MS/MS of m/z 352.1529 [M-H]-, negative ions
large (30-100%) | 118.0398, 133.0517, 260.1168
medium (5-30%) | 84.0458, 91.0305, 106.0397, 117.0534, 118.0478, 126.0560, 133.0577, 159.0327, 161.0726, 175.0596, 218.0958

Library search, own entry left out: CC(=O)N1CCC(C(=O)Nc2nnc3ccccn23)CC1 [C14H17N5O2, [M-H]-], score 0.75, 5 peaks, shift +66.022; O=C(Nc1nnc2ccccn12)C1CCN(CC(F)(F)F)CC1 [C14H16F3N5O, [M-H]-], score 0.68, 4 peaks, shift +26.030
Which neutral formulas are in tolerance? C17H19N7O2 (+0.4 ppm), C10H24F4N5O2P (-0.6 ppm), C11H21F2N7O4 (-6.0 ppm), C19H25F2NOS (-6.6 ppm), C13H25ClFN5O3 (-8.0 ppm); 51 CHNOPSFCl formulas within 10 ppm
Q: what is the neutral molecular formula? C17H19N7O2
Elucidated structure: CN1C(=O)CCC(C(=O)Nc2nnc3ccccn23)C1c1ccnn1C
Instrument: Bruker timsTOF Pro 2
Energy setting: 60 eV
CCS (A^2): 184.6
